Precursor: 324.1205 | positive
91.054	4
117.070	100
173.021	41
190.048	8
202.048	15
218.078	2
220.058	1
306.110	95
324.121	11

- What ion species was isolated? [M+H]+
- Formula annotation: C17H16F3NO2
- Which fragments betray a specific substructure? 91.054 = benzyl/tropylium
- Please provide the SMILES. O=C(NCC(O)Cc1ccccc1)c1cccc(C(F)(F)F)c1
- Which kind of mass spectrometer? Orbitrap ID-X
- CE: NCE 20%
